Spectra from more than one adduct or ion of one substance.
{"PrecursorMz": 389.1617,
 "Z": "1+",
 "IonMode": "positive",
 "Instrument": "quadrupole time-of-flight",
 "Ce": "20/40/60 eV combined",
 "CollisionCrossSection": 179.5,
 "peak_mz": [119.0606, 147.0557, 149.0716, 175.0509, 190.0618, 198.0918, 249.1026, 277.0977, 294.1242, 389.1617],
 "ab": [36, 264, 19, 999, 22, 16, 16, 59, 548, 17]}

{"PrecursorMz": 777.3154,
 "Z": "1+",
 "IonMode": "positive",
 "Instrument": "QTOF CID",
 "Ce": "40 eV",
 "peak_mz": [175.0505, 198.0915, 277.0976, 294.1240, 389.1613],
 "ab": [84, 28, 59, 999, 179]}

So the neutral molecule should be 388.1544 from 389.1617 as [M+H]+, 388.1541 from 777.3154 as [2M+H]+.
Question: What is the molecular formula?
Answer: C22H20N4O3
Question: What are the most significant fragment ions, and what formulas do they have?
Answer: from the [2M+H]+ precursor, 389.1613 C22H21N4O3+, 294.1240 C17H16N3O2+, 277.0976 C17H13N2O2+, 175.0505 C9H7N2O2+
Question: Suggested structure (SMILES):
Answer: Cn1cc(C(=O)NCc2ccc(Cn3ccccc3=O)cc2)c(-c2ccoc2)n1
